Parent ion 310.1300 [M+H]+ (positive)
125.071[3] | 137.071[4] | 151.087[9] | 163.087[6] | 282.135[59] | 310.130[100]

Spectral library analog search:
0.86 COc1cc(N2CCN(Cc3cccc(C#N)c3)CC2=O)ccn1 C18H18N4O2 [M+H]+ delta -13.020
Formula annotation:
C16H15N5O2
What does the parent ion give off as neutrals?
CO (carbon monoxide) to 282.135
Translate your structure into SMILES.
COc1cc(N2CCN(c3ccc(C#N)cn3)CC2=O)ccn1
Instrument:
Orbitrap ID-X
Collision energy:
NCE 20%
